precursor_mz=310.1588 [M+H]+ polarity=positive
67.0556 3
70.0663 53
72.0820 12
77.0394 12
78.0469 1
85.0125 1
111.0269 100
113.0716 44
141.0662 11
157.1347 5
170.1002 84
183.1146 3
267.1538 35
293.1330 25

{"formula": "C15H23N3O2S", "fragments": "170.1002 C9H16NS+, 111.0269 C6H7S+, 70.0663 C4H8N+", "smiles": "O=C(N)N1CCCC1C(=O)N(CCC)CCc1cccs1", "name": "(2S)-N2-propyl-N2-[2-(thiophen-2-yl)ethyl]pyrrolidine-1,2-dicarboxamide", "instrument": "Bruker timsTOF Pro 2", "collision_energy": "stepped 20/40/60 eV", "ccs": "251.2"}
